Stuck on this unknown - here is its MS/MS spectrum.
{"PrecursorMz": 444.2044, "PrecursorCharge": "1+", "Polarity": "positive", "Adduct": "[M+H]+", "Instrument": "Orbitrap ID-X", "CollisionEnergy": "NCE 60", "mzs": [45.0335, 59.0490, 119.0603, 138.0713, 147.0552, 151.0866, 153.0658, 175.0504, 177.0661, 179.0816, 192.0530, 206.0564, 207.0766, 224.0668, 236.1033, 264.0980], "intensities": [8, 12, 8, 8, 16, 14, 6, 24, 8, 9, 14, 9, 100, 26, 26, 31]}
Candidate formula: C22H26FN5O4. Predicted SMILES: COCCn1c(C(=O)N2CCN(c3ccccc3F)CC2)cc2c(=O)n(C)c(=O)n(C)c21.
